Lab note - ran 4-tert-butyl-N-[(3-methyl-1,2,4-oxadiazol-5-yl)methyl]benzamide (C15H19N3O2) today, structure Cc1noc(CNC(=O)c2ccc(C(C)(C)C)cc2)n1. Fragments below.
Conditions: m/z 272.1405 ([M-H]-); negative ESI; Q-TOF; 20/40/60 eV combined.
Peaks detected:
Tall [>30%]: [176.108, 231.114]
Medium [5-30%]: [188.109, 204.103, 272.140]
Short [<5%]: [95.025]
